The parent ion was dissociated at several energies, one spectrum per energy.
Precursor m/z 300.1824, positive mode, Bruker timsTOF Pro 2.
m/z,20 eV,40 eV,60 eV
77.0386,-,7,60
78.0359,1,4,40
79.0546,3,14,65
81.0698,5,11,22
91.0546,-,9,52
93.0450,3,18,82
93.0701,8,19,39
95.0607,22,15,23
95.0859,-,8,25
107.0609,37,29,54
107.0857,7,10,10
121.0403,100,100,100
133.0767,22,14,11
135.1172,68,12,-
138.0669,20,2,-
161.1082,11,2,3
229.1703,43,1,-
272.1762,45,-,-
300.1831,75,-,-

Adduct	[M+H]+
Fragments	135.1172 C10H15+; 107.0857 C8H11+; 95.0859 C7H11+; 93.0701 C7H9+; 91.0546 C7H7+; 81.0698 C6H9+; 79.0546 C6H7+; 78.0359 C5H4N+
Formula	C16H21N5O
Smiles	O=C(NC1CCCCC12CCCC2)c1ccc2nnnn2c1
